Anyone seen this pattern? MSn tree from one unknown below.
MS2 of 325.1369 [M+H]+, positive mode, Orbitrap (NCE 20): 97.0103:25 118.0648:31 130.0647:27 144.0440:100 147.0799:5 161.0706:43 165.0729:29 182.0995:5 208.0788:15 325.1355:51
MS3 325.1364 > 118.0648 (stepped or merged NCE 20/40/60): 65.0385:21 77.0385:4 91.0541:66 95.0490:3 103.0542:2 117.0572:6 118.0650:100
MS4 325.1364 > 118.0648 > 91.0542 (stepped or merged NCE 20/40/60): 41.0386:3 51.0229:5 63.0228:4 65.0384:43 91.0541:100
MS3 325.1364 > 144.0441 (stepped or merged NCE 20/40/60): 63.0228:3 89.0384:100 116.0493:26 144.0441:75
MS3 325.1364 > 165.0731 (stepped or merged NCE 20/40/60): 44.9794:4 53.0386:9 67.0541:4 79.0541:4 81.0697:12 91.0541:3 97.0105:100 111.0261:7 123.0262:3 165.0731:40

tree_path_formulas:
C19H21N2OS+ -(C11H13NOS)-> C8H8N+ -(CHN)-> C7H7+
C19H21N2OS+ -(C10H15NS)-> C9H6NO+
C19H21N2OS+ -(C9H8N2O)-> C10H13S+
Proposed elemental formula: C19H20N2OS
Q: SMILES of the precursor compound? c1cscc1C1(CNC(=O)c2cc3ccccc3[nH]2)CCCC1
